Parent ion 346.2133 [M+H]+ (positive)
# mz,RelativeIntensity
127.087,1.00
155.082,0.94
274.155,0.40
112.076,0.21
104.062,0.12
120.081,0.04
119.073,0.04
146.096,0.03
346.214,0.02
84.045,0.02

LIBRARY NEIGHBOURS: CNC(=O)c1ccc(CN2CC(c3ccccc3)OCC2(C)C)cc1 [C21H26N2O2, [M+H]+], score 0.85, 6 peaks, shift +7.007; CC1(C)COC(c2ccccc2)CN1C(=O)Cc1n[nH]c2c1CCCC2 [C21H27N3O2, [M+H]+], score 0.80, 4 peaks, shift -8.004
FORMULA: C19H27N3O3
PRECURSOR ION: C19H28N3O3+
FRAGMENTS: 274.155 C15H20N3O2+; 155.082 C7H11N2O2+; 127.087 C6H11N2O+; 120.081 C8H10N+; 119.073 C8H9N+; 112.076 C6H10NO+; 104.062 C8H8+
SMILES: CC1(C)NC(=O)N(CCN2CC(c3ccccc3)OCC2(C)C)C1=O
NAME: 3-[2-(5,5-dimethyl-2-phenylmorpholin-4-yl)ethyl]-5,5-dimethylimidazolidine-2,4-dione
INSTRUMENT: Bruker timsTOF Pro 2
COLLISION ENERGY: 40 eV
CCS: 184.7
